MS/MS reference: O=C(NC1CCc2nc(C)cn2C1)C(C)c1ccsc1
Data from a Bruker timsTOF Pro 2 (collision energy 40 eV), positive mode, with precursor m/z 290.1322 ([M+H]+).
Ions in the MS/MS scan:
83.0607 4
95.0606 22
96.0685 20
109.0766 25
111.0267 66
120.0687 9
133.0764 16
135.0922 100
152.1186 16
153.1029 28
178.0981 72
290.1316 17
Ion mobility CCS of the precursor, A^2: 167.8
